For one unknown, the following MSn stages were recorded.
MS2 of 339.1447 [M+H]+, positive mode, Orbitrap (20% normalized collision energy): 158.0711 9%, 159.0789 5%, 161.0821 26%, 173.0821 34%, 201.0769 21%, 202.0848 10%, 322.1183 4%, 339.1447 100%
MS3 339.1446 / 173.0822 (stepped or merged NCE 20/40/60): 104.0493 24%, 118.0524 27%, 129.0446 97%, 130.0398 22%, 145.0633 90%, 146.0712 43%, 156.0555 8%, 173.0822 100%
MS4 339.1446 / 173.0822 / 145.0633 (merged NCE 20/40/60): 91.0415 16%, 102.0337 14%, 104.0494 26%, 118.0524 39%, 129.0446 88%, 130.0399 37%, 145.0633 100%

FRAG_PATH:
C18H19N4O3+, minus C9H10O3 gives C9H9N4+, minus CH2N gives C8H7N3+
1. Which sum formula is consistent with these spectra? C18H18N4O3
2. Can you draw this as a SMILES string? CCOc1ccccc1OCC(=O)NN=C1N=C(N)c2ccccc21
